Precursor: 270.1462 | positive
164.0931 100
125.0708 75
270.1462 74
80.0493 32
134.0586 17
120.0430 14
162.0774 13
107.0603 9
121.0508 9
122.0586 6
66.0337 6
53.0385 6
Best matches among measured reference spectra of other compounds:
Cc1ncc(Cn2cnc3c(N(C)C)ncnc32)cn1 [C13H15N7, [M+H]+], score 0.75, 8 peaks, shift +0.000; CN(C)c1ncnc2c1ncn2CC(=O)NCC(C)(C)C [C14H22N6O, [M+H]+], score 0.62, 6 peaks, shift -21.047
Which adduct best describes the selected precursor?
[M+H]+
Best-fit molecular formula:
C13H15N7
Predicted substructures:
imidazole, pyrimidine
What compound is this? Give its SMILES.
Cc1cnc(Cn2cnc3c(N(C)C)ncnc32)cn1
Instrument:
Orbitrap ID-X, MSn scans merged into one pseudo-MS2
CE:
merged NCE 20/40/45/60
